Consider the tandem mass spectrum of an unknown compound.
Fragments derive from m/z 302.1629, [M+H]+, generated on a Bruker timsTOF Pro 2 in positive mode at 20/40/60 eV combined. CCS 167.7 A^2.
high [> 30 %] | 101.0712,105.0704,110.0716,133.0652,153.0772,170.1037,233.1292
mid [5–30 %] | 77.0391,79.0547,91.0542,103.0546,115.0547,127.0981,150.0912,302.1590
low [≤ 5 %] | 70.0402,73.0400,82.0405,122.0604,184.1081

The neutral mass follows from [M+H]+ as 302.1629 - 1.0073 = 301.1556 Da.
A 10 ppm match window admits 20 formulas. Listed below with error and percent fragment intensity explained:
C12H20FN5O3 +2.0 ppm, 98%
C12H23N5O2S -5.4 ppm, 91%
C15H19N5O2 +5.8 ppm, 100%
Rather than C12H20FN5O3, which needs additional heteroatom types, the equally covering C15H19N5O2 is selected (+5.8 ppm, RDBE 9).
Top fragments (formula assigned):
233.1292 C13H17N2O2+, loss of C2H3N3
170.1037 C6H12N5O+, loss of C9H8O
153.0772 C6H9N4O+, loss of C9H11NO
133.0652 C9H9O+, loss of C6H11N5O
127.0981 C5H11N4+, loss of C10H9NO2
110.0716 C5H8N3+, loss of C10H12N2O2
105.0704 C8H9+, loss of C7H11N5O2
101.0712 C4H9N2O+, loss of C11H11N3O
79.0547 C6H7+, loss of C9H13N5O2
Putative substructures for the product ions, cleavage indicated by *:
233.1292 *CCCNC(=O)NC1c2ccccc2CC1O
170.1037 *NC(=O)NCCCn1cncn1
153.0772 *C(=O)NCCCn1cncn1
133.0652 *C1c2ccccc2CC1O
Best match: n1(CCCNC(=O)NC2c3ccccc3CC2O)cncn1 [C15H19N5O2]
